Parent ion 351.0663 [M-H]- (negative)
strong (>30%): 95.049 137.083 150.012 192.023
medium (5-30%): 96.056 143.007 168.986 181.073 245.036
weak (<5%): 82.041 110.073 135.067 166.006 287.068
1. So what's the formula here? C15H14ClFN4O3
2. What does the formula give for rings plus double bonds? 10
3. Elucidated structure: Cc1nnc2n1CC(C(=O)O)N(C(=O)Cc1c(F)cccc1Cl)C2
4. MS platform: Bruker timsTOF Pro 2
5. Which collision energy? 40 eV
6. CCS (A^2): 180.6
